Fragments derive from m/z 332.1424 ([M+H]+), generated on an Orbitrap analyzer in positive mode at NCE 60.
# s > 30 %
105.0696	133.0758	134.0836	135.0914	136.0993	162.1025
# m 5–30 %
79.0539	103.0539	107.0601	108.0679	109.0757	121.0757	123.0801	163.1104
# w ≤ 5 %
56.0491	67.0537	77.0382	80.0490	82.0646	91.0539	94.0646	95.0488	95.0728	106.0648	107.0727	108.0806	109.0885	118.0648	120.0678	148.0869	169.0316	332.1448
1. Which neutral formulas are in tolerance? C17H21N3O2S (-1.0 ppm), C12H22ClN7S (+1.6 ppm), C15H15F2N7 (-1.7 ppm), C18H22NO3P (+4.2 ppm), C14H22FN3O3S (-4.4 ppm); 26 CHNOPSFCl formulas within 5 ppm
2. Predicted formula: C17H21N3O2S
3. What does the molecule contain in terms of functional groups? sulfonamide, benzene ring, pyrazole
4. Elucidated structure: Cc1ccc(C)c(S(=O)(=O)N2CCn3nc4c(c3C2)CCC4)c1
